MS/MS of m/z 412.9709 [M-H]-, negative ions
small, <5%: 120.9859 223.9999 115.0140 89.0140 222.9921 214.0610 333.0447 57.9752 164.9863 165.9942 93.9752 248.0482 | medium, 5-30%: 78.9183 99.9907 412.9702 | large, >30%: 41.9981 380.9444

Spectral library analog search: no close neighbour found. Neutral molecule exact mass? 413.9798. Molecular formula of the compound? C14H12BrFN4O3S. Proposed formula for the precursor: C14H11BrFN4O3S-. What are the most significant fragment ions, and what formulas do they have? 380.9444 C13H7BrFN4O2S-, 223.9999 C7H4N4O3S-, 99.9907 C2N2O3-, 78.9183 Br-, 41.9981 CNO-. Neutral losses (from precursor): CH4O (methanol) to 380.9444. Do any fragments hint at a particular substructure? 78.9183 = bromide, 41.9981 = cyanate. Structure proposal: COC(=O)NNC(=O)c1nc(SCc2ccc(F)cc2)ncc1Br. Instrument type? Orbitrap ID-X, MSn scans merged into one pseudo-MS2. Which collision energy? NCE 15/20/40/60 merged.
